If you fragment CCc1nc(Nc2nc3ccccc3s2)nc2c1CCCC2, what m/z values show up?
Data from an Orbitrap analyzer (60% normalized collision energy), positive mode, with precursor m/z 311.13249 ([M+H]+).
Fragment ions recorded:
124.02110 100
311.13275 89 C17H19N4S+
295.10120 73 C16H15N4S+
79.02080 33
283.10123 25 C15H15N4S+
252.14928 24
80.04906 23
281.08542 21 C15H13N4S+
134.09602 15
284.12183 15
62.01814 13
151.03223 12 C7H7N2S+
